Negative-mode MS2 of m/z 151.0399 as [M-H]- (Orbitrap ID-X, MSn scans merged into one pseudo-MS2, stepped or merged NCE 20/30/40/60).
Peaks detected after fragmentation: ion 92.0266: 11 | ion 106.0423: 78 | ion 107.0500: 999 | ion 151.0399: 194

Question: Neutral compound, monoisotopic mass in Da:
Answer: 152.0473
Question: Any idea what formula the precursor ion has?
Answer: C8H7O3-
Question: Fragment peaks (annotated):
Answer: 107.0500 C7H7O-, 106.0423 C7H6O-
Question: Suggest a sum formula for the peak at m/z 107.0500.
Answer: C7H7O-
Question: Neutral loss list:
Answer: CO2 (carbon dioxide) to 107.0500
Question: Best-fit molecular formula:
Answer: C8H8O3
Question: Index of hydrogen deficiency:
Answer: 5
Question: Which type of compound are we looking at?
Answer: Benzene and substituted derivatives / Benzoic acids and derivatives
Question: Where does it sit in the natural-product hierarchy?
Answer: Shikimates and Phenylpropanoids; Phenolic acids (C6-C1); Simple phenolic acids
Question: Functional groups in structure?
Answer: carboxylic acid, phenol, benzene ring
Question: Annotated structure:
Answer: Cc1cccc(C(=O)O)c1O
Question: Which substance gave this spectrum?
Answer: 3-Methylsalicylic acid
Question: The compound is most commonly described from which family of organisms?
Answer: Rutaceae
